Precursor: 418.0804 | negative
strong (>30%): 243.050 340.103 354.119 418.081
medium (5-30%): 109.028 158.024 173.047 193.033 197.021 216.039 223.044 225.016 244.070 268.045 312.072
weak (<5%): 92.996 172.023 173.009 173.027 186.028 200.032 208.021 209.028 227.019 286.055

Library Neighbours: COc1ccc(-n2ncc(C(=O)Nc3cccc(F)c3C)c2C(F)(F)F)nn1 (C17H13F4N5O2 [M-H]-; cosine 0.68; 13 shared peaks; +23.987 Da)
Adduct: [M-H]-
Formula: C15H16F3N5O4S
Fragments: 354.119 C15H15F3N5O2-, 340.103 C14H13F3N5O2-, 312.072 C12H9F3N5O2-, 268.045 C10H5F3N5O-, 243.050 C9H6F3N4O-, 223.044 C9H5F2N4O-, 193.033 C8H3F2N4-, 173.047 C8H5N4O-
Smiles: c1cc(-n2ncc(C(=O)NC3CS(=O)(=O)C3(C)C)c2C(F)(F)F)nnc1OC
Instrument: Bruker timsTOF Pro 2
Collision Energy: 20/40/60 eV combined
Ccs: 195.4
